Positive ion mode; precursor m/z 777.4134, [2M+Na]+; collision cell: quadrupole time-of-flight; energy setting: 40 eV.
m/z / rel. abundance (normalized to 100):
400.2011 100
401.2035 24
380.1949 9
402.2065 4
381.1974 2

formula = C20H28FN3O3
precursor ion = C40H56F2N6NaO6+
